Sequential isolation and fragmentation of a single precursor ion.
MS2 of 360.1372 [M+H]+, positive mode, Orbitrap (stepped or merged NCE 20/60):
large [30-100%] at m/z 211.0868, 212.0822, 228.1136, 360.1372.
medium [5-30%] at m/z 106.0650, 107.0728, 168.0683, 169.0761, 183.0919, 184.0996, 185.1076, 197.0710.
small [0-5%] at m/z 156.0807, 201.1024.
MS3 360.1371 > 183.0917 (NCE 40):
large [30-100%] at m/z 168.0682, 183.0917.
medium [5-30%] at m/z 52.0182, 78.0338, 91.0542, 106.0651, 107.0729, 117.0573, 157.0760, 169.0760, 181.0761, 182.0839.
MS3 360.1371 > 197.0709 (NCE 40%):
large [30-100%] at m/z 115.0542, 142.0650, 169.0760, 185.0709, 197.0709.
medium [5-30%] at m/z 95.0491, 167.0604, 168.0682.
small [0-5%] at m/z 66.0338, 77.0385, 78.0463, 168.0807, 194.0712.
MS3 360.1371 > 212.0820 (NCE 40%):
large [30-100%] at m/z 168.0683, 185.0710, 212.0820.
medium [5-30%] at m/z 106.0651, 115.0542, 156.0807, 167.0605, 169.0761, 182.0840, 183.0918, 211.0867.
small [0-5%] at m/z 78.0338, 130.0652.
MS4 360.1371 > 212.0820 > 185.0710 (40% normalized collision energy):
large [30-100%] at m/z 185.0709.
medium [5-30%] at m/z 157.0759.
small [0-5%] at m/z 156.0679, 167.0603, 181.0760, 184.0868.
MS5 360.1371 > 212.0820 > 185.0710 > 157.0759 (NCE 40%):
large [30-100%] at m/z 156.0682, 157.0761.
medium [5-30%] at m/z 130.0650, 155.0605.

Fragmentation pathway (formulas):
C18H22N3O3S+ -(C6H11NO3S)-> C12H11N2+
C18H22N3O3S+ -(C6H13NO2S)-> C12H9N2O+
C18H22N3O3S+ -(C6H12O2S)-> C12H10N3O+ -(CHN)-> C11H9N2O+ -(CO)-> C10H9N2+
{"formula": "C18H21N3O3S", "smiles": "CN(c1ccccc1)c1ccc(C(=O)NC2CCS(=O)(=O)CC2)cn1"}
